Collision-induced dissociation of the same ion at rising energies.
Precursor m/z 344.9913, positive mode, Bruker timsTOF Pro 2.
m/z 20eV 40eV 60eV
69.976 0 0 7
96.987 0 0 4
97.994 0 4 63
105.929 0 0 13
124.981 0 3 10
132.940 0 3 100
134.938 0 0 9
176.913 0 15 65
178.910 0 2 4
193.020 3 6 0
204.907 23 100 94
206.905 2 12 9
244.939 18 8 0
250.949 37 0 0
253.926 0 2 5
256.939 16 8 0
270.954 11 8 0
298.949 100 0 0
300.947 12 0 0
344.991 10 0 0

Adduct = [M+H]+
Fragments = 298.949 C10H8BrN2O2S+; 270.954 C9H8BrN2OS+; 256.939 C8H6BrN2OS+; 250.949 C6H8BrN2O2S+; 244.939 C7H6BrN2OS+; 204.907 C4H2BrN2OS+; 176.913 C3H2BrN2S+
Formula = C12H13BrN2O3S
Smiles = C#CCCCC(=O)Nc1nc(C(=O)OCC)c(Br)s1
Name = ethyl 5-bromo-2-(hex-5-ynamido)-1,3-thiazole-4-carboxylate
